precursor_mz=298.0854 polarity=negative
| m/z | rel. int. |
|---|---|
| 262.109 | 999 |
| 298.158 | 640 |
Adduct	[M+Cl]-
Formula	C14H17NO4
Fragments	262.109 C14H16NO4-
Neutral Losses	ClH (hydrogen chloride) to 262.109
Groups	carboxylic acid, amide, benzene ring
Smiles	Cc1cc(NC(=O)C2CCOCC2)ccc1C(=O)O
Instrument	Orbitrap ID-X
Collision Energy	NCE 20
